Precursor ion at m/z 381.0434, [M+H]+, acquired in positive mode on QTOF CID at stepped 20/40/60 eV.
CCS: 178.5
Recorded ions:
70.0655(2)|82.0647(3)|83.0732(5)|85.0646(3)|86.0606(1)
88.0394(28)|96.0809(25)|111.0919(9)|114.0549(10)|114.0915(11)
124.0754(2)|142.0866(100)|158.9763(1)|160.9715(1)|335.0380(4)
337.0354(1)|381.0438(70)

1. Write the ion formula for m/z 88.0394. C3H6NO2+
2. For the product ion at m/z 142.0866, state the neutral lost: C7H7Cl2NO2S
3. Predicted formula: C14H18Cl2N2O4S
4. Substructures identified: carboxylic acid, tertiary amine, sulfonamide, benzene ring, piperidine, aryl chloride
5. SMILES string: Clc1c(C)ccc(Cl)c1S(=O)(=O)NC1CCN(CC(=O)O)CC1
